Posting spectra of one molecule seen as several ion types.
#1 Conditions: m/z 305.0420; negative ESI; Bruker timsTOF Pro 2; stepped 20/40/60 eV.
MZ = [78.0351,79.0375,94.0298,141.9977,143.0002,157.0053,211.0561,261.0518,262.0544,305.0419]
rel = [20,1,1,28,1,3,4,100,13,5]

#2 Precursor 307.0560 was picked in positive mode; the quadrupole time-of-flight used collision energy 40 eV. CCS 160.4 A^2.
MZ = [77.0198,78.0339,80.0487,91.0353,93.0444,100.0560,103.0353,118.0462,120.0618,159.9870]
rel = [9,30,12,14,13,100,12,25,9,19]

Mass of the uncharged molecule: 306.0493 from 305.0420 as [M-H]-; 306.0487 from 307.0560 as [M+H]+.
1. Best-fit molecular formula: C11H12F2N2O4S
2. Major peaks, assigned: from the [M-H]- precursor, 261.0518 C10H11F2N2O2S-; 211.0561 C9H11N2O2S-; 78.0351 C5H4N-
3. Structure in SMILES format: O=C(O)c1ccc(S(=O)(=O)NCCC2CC2(F)F)cn1
4. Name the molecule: 5-{[2-(2,2-difluorocyclopropyl)ethyl]sulfamoyl}pyridine-2-carboxylic acid
